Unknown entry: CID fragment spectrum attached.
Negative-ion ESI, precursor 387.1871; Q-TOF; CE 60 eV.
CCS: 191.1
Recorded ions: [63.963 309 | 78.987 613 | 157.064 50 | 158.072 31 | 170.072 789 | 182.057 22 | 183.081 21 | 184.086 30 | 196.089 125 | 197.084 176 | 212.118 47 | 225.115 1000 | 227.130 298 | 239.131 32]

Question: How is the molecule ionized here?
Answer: [M-H]-
Question: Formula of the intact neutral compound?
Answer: C20H28N4O2S
Question: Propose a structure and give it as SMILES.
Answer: CS(=O)(=O)CC1(CN2CCCC(c3n[nH]c(-c4ccccc4)n3)C2)CCC1
